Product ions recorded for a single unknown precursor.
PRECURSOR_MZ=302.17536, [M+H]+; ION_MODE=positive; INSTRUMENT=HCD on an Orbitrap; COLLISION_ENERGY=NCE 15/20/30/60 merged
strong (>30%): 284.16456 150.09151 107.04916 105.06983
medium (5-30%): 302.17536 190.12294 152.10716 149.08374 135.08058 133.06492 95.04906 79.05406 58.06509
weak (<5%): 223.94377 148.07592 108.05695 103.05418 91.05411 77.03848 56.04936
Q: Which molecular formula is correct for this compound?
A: C18H23NO3
Q: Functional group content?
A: phenol; alcohol; secondary amine; benzene ring
Q: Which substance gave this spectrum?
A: isoxsuprine
Q: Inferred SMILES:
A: CC(COc1ccccc1)NC(C)C(O)c1ccc(O)cc1
